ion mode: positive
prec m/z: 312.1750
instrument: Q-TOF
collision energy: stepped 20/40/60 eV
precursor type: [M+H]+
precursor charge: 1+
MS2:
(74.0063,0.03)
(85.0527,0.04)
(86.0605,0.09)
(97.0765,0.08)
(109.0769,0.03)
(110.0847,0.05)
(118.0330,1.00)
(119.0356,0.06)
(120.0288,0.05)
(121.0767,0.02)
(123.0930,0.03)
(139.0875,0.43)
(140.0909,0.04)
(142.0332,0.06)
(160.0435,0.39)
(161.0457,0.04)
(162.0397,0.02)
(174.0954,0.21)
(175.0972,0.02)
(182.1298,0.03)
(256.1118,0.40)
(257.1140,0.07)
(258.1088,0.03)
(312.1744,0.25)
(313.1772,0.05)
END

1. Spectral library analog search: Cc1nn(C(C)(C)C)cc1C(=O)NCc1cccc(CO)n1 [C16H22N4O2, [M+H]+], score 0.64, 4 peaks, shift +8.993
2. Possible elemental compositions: C15H25N3O2S (+3.1 ppm), C13H27FNO4P (+5.0 ppm), C17H23F2NO2 (-6.3 ppm), C10H23F2N7S (-8.5 ppm), C16H26NO3P (+8.7 ppm); 25 CHNOPSFCl formulas within 10 ppm
3. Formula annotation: C15H25N3O2S
4. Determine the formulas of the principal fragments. 256.1118 C11H18N3O2S+; 174.0954 C8H16NOS+; 160.0435 C6H10NO2S+; 139.0875 C7H11N2O+; 118.0330 C4H8NOS+
5. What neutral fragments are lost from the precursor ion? C4H8 (butene) to 256.1118
6. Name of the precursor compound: 2-(tert-butylsulfanyl)-1-[3-(3,5-dimethyl-1H-pyrazol-4-yl)morpholin-4-yl]ethan-1-one
7. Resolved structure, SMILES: Cc1n[nH]c(C)c1C1COCCN1C(=O)CSC(C)(C)C
